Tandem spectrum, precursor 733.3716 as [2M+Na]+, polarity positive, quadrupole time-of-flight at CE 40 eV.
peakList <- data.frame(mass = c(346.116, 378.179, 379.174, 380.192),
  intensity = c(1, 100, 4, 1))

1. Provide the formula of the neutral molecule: C20H25N3O3
2. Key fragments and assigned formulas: 378.179 C20H25N3NaO3+
3. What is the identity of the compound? 6-{4-[(3,5-dimethyl-1H-pyrazol-1-yl)methyl]benzoyl}-2,9-dioxa-6-azaspiro[4.5]decane
4. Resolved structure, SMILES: Cc1cc(C)n(Cc2ccc(C(=O)N3CCOCC34CCOC4)cc2)n1
